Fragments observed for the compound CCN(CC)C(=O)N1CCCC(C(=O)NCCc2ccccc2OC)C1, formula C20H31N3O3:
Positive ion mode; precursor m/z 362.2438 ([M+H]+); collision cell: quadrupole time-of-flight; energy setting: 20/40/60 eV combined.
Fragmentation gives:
s [>30%]:
84.081 [C5H10N+]; 135.081 [C9H11O+]; 211.145 [C11H19N2O2+]; 289.155 [C16H21N2O3+]; 362.244 [C20H32N3O3+]
m [5-30%]:
100.076 [C5H10NO+]; 105.071 [C8H9+]; 112.076 [C6H10NO+]
w [<5%]:
72.045 [C3H6NO+]; 77.039 [C6H5+]; 79.055 [C6H7+]; 103.055 [C8H7+]; 120.058; 178.087 [C10H12NO2+]; 245.165 [C15H21N2O+]
